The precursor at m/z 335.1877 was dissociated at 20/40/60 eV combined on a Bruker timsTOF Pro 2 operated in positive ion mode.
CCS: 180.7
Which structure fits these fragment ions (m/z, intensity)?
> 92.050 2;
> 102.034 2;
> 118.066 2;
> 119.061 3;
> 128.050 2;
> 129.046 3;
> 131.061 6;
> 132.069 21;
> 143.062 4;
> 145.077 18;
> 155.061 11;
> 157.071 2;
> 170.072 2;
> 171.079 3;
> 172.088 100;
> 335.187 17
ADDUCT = [M+H]+
NEUTRAL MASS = 334.1794
FORMULA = C20H22N4O
FRAGMENTS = 172.088 C10H10N3+; 155.061 C10H7N2+; 145.077 C9H9N2+; 143.062 C9H7N2+; 132.069 C8H8N2+; 131.061 C8H7N2+
SMILES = c1cccc(NCC(=O)Nc2c(C)cc(C)cc2C)c1-n1cccn1
